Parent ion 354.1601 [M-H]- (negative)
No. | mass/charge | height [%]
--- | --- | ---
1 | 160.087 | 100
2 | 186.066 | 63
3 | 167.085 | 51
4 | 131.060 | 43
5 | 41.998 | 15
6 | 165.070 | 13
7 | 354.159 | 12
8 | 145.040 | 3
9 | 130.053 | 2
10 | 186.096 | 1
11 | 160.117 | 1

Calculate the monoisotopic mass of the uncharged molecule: 355.1685. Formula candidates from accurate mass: C13H27F2N5S2 (-0.6 ppm), C12H23F2N5O5 (+1.8 ppm), C23H21N3O (-3.1 ppm); 20 CHNOPSFCl formulas within 5 ppm. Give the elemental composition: C23H21N3O. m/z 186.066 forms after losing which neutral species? C13H12. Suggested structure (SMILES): O=C(NCCc1nc2ccccc2[nH]1)C(c1ccccc1)c1ccccc1. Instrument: Orbitrap ID-X. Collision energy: NCE 20/30/60 merged.
